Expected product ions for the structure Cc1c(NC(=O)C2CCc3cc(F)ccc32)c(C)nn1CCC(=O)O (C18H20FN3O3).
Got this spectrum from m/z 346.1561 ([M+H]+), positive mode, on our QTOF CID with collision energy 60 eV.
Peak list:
mz_values = [95.0610, 109.0449, 115.0547, 124.0878, 133.0453, 135.0610, 243.0938, 274.1340]
intensity_values = [104, 79, 191, 22, 85, 1000, 50, 28]
assignment = ["", "C7H6F+", "C9H7+", "", "C9H6F+", "C9H8F+", "C14H12FN2O+", "C18H16N3+"]
